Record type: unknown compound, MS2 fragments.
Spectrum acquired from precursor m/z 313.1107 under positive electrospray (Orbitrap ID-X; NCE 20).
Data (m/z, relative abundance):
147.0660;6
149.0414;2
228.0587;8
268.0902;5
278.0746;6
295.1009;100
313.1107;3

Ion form [M+H]+; neutral M computed as 313.1107 - 1.0073 = 312.1034.
Searched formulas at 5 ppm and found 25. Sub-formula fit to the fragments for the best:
C13H14F2N4O3 +0.1 ppm, 95%
C8H20N6O3S2 -1.3 ppm, 95%
C8H17F5N4OS -2.9 ppm, 95%
C16H16N4OS -3.4 ppm, 100%
Formula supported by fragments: C16H16N4OS, -3.4 ppm, RDBE 11.
Subformula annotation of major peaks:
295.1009 C16H15N4S+, loss of water (H2O)
278.0746 C16H12N3S+, loss of H5NO
147.0660 C7H7N4+, loss of C9H10OS
Suggested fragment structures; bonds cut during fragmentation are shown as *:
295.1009 *C(CNc1ncnc2ncccc12)(c1cccs1)C1CC1
147.0660 *Nc1ncnc2ncccc12
Final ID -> OC(CNc1ncnc2ncccc12)(c1cccs1)C1CC1 | C16H16N4OS
